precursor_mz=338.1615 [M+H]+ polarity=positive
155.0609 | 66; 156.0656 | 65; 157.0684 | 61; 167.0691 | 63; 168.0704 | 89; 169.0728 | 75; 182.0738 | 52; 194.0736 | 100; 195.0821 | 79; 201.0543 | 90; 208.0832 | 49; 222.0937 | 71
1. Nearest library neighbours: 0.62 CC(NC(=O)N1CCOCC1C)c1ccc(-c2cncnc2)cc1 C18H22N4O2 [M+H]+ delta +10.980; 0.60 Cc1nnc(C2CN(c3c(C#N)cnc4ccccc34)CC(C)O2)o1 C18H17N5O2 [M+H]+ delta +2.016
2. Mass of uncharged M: 337.1539
3. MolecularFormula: C18H19N5O2
4. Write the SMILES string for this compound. CC(C)n1ncc2c(C(=O)O)cc(C=Cc3cc4n(n3)CCC4)nc21
5. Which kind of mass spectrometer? Bruker timsTOF Pro 2
6. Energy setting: 60 eV
7. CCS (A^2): 189.8
